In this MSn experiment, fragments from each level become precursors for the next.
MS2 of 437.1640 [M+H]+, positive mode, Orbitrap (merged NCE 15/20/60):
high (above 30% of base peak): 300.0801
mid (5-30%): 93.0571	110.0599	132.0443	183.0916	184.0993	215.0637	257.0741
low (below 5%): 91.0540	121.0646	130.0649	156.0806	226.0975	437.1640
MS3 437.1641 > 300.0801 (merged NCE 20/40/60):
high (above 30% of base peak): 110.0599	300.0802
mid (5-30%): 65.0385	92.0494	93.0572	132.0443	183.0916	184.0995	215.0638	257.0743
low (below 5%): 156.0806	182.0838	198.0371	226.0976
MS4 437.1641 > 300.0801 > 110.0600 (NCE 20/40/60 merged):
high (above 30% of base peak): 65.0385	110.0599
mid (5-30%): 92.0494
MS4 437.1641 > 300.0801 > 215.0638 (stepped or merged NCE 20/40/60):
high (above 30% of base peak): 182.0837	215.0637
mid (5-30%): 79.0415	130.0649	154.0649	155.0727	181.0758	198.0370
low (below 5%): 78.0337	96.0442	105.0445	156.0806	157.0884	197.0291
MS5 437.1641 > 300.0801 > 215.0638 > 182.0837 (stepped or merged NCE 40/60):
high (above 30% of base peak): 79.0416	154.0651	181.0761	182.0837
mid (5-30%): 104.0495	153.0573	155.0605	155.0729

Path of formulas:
C23H25N4O3S+ -(C8H11NO)-> C15H14N3O2S+
Elemental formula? C23H24N4O3S
Top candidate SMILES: c1cccc(OC)c1CNC(=O)CSc1nc(=O)n(Cc2ccccn2)c2c1CCC2
